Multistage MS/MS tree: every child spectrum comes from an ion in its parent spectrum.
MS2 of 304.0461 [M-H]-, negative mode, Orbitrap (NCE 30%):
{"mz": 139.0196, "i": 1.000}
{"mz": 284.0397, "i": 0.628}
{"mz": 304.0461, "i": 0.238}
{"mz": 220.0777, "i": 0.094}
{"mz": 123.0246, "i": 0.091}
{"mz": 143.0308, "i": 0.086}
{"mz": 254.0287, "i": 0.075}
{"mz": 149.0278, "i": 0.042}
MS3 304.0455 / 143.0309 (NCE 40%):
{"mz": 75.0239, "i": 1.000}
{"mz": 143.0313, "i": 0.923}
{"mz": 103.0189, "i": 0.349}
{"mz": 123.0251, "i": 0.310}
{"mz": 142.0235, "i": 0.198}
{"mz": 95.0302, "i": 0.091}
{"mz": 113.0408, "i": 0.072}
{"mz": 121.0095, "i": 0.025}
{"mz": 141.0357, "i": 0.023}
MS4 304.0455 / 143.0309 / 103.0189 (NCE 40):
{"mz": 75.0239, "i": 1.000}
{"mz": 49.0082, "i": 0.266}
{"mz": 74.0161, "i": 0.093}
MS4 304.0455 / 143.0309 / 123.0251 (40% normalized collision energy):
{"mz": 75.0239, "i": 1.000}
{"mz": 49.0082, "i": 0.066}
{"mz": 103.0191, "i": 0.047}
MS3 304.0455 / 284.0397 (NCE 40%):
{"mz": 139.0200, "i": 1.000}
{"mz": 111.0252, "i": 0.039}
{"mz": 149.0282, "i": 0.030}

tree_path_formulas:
C12H12F2NO4S-, minus FH gives C12H11FNO4S-
{"formula": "C12H13F2NO4S", "smiles": "Cc1cc(F)c(S(=O)(=O)NC(=O)C2(C)COC2)cc1F"}
